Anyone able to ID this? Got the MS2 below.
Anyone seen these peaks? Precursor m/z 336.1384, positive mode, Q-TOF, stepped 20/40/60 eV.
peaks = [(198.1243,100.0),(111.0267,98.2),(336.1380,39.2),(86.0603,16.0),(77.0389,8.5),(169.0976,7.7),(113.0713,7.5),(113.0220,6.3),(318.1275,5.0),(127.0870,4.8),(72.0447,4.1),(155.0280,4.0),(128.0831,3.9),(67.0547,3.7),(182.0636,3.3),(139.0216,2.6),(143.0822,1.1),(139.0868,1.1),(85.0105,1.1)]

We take [M+H]+, so the intact neutral weighs 336.1384 - 1.0073 = 335.1311 Da.
There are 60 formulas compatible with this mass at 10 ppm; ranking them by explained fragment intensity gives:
C16H21N3O3S +2.3 ppm, 98%
C10H22N7O2PS +5.3 ppm, 98%
C13H22FN3O4S -1.1 ppm, 96%
Rather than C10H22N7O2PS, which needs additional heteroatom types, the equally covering C16H21N3O3S is selected (+2.3 ppm, RDBE 8).
My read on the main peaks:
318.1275 C16H20N3O2S+, loss of water (H2O)
198.1243 C9H16N3O2+, loss of C7H6OS
169.0976 C8H13N2O2+, loss of C8H9NOS
127.0870 C6H11N2O+, loss of C10H11NO2S
113.0713 C5H9N2O+, loss of C11H13NO2S
111.0267 C6H7S+, loss of C10H15N3O3
86.0603 C4H8NO+, loss of C12H14N2O2S
Explained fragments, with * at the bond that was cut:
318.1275 *CCN(CC(*)c1nnc(C(C)C)o1)C(=O)C(C)c1ccsc1
198.1243 *N1CCOC(c2nnc(C(C)C)o2)C1
127.0870 *C(*)c1nnc(C(C)C)o1
113.0713 *c1nnc(C(C)C)o1
We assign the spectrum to 1-{2-[5-(propan-2-yl)-1,3,4-oxadiazol-2-yl]morpholin-4-yl}-2-(thiophen-3-yl)propan-1-one, formula C16H21N3O3S, SMILES C1COC(c2nnc(C(C)C)o2)CN1C(=O)C(C)c1ccsc1.
